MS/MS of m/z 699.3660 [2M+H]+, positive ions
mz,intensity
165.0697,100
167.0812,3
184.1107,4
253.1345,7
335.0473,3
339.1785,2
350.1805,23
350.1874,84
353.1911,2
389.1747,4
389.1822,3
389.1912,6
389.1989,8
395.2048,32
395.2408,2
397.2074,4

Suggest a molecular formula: C21H23N3O2
Ion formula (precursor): C42H47N6O4+
Major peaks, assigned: 350.1874 C21H24N3O2+, 253.1345 C16H17N2O+, 165.0697 C13H9+
Suggested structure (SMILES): CN(C(=O)CNC(=O)C1CCCN1)C1c2ccccc2-c2ccccc21
Instrument: Bruker timsTOF Pro 2
CE: stepped 20/40/60 eV
Collision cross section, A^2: 258.4
